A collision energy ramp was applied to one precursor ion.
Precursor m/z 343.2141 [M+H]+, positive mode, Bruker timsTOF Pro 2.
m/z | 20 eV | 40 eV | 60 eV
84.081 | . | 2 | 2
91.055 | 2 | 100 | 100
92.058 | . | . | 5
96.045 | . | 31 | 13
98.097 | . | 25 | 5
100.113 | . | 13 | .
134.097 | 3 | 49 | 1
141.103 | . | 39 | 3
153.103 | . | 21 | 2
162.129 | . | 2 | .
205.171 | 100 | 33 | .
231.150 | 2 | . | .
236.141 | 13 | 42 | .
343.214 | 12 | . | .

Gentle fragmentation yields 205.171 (C13H21N2+) as the main ion, while stronger fragmentation makes 91.055 (C7H7+) the main ion.
Major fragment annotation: 236.141 C12H18N3O2+; 205.171 C13H21N2+; 153.103 C8H13N2O+; 141.103 C7H13N2O+; 134.097 C9H12N+; 100.113 C6H14N+; 98.097 C6H12N+; 96.045 C5H6NO+. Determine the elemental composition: C19H26N4O2. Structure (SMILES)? Cc1cc(CNC(=O)N2CCN(Cc3ccccc3)C(C)(C)C2)on1.
